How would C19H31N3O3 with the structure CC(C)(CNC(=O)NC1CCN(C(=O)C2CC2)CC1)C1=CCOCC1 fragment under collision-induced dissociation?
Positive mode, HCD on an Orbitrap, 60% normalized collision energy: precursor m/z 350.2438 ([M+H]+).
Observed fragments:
| m/z | rel. int. |
|---|---|
| 41.0386 | 40 |
| 55.0542 | 77 |
| 56.0495 | 57 |
| 67.0542 | 99 |
| 69.0334 | 707 |
| 82.0651 | 51 |
| 83.0491 | 41 |
| 84.0807 | 569 |
| 95.0855 | 36 |
| 101.1073 | 44 |
| 110.0601 | 114 |
| 127.0866 | 999 |
| 152.1071 | 107 |
| 153.0660 | 133 |
| 195.1130 | 142 |
